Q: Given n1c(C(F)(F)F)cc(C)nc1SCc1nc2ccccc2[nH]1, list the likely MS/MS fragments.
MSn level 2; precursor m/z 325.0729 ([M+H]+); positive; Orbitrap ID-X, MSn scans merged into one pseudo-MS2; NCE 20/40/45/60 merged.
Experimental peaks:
| m/z | Abundance | Annotation |
| ----- | ----- | ----- |
| 131.0602 | 1.00 | C8H7N2+ |
| 325.0728 | 0.61 | C14H12F3N4S+ |
| 292.0932 | 0.37 |  |
| 104.0494 | 0.24 |  |
| 77.0385 | 0.23 | C6H5+ |
| 291.0853 | 0.18 |  |
| 51.0229 | 0.15 |  |
| 95.0491 | 0.13 |  |
| 182.0712 | 0.07 |  |
| 157.0633 | 0.07 |  |
| 105.0447 | 0.05 |  |
| 223.0979 | 0.03 |  |
| 91.0416 | 0.02 |  |
